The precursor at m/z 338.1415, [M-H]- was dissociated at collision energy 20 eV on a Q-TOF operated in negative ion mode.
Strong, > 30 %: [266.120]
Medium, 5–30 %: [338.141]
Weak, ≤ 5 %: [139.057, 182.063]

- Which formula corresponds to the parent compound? C17H22FNO5
- Structural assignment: COCc1cc(C(=O)N(CCC(=O)O)CC2CCCO2)ccc1F
- Library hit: 3-{1-[4-fluoro-3-(methoxymethyl)phenyl]-N-[(oxolan-2-yl)methyl]formamido}propanoic acid
